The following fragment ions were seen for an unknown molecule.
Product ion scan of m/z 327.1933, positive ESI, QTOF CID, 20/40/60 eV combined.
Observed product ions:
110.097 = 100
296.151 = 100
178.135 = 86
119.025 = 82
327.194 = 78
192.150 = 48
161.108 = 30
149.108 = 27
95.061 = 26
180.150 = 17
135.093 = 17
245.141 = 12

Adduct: [M+H]+
Neutral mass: 326.1855
Ion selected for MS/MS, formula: C17H23N6O+
Which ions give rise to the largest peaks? 296.151 C16H18N5O+; 192.150 C11H18N3+; 178.135 C10H16N3+; 119.025 C6H3N2O+; 110.097 C7H12N+
How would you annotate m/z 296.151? C16H18N5O+
Which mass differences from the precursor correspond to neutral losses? CH5N (methylamine) to 296.151
Molecular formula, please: C17H22N6O
RDBE: 10
Annotated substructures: amide, tertiary amine, nitrile, piperidine, pyrazole
Library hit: 5-cyano-N-{[(2R,3S)-1-methyl-2-(1-methyl-1H-pyrazol-5-yl)piperidin-3-yl]methyl}-1H-pyrrole-3-carboxamide
Structure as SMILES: CN1CCCC(CNC(=O)c2c[nH]c(C#N)c2)C1c1ccnn1C
